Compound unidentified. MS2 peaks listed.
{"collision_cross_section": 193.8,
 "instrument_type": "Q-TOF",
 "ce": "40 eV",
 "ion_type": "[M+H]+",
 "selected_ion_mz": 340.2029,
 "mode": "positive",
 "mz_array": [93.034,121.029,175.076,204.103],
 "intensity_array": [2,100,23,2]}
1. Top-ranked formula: C20H25N3O2
2. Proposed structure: Cc1nccn1C1CCCN(C(=O)c2ccc(OCC3CC3)cc2)C1
